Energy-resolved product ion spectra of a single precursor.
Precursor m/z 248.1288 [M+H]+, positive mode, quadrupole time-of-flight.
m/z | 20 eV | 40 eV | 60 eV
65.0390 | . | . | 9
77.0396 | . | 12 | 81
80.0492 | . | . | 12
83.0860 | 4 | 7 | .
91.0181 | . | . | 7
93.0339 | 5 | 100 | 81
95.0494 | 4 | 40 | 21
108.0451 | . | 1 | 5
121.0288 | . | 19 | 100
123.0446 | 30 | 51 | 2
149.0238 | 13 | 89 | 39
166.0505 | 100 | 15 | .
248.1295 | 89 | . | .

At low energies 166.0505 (C8H8NO3+) dominates the spectrum; 121.0288 (C7H5O2+) does so at high energies.
{"formula": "C14H17NO3", "smiles": "CC1CCCC1NC(=O)c1ccc2c(c1)OCO2"}
